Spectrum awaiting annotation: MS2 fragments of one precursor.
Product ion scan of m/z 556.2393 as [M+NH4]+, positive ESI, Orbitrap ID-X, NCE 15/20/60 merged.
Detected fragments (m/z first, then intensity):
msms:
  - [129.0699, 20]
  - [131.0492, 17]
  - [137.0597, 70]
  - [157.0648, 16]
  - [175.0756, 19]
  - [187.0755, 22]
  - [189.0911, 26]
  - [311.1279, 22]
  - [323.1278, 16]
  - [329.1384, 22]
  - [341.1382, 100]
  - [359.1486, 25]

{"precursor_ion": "C26H38NO12+", "fragments": "359.1486 C20H23O6+, 341.1382 C20H21O5+, 329.1384 C19H21O5+, 311.1279 C19H19O4+, 189.0911 C12H13O2+, 187.0755 C12H11O2+, 137.0597 C8H9O2+, 129.0699 C10H9+", "formula": "C26H34O12", "groups": "phenol; alcohol; methoxy; glycoside; benzene ring", "smiles": "COc1cc(C(O)C2COC(c3ccc(OC4OC(CO)C(O)C(O)C4O)c(OC)c3)C2CO)ccc1O"}
